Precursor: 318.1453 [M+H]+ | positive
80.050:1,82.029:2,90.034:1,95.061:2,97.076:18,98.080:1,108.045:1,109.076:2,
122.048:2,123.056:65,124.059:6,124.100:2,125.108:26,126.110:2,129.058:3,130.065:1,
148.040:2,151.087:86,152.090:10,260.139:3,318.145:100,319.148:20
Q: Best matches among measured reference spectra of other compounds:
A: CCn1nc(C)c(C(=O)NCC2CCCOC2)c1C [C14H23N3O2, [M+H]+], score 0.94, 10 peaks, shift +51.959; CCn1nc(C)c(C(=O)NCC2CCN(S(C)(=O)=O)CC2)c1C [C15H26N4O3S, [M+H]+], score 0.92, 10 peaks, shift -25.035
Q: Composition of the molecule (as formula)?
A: C16H19N3O4
Q: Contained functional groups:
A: carboxylic acid, amide, benzene ring, pyrazole
Q: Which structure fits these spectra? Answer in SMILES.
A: CCn1nc(C)c(C(=O)Nc2cccc(OCC(=O)O)c2)c1C
Q: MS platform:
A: Bruker timsTOF Pro 2
Q: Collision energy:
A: stepped 20/40/60 eV
Q: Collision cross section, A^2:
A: 167.3
